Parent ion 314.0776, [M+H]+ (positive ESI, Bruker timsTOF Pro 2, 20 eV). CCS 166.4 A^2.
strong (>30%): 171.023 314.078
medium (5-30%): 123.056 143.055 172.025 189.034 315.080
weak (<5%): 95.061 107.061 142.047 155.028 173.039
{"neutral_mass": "313.0697", "precursor_ion": "C13H14F2N3O2S+", "formula": "C13H13F2N3O2S", "groups": "aniline nitrogen; sulfonamide; benzene ring; imidazole; aryl fluoride", "smiles": "CN(c1cc(F)ccc1F)S(=O)(=O)c1cnc2n1CCC2"}
